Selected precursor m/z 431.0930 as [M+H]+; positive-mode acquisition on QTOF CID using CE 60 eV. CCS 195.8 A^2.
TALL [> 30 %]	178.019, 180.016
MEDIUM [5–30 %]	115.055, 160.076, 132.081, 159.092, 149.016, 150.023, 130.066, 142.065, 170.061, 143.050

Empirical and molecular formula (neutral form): C22H20Cl2N2O3. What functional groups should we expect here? ester; amide; methoxy; benzene ring; indole; aryl chloride. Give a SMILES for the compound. COC(=O)C(Cc1c[nH]c2ccccc12)NC(=O)C1CC1c1ccc(Cl)cc1Cl.
